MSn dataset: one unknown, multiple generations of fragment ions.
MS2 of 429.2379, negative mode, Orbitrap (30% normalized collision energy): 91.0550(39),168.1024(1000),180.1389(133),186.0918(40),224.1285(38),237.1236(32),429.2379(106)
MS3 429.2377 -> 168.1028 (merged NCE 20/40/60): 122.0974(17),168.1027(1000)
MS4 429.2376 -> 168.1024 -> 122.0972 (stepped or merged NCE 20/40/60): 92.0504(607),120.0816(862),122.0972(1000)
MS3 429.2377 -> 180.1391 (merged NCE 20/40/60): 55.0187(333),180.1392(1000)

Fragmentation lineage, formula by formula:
C24H33N2O5- -(C15H19NO3)-> C9H14NO2- -(CH2O2)-> C8H12N-
C24H33N2O5- -(C13H15NO4)-> C11H18NO-
ADDUCT: [M-H]-
FORMULA: C24H34N2O5
NAME: trandolapril
SMILES: CCOC(=O)C(CCc1ccccc1)NC(C)C(=O)N1C(C(=O)O)CC2CCCCC21
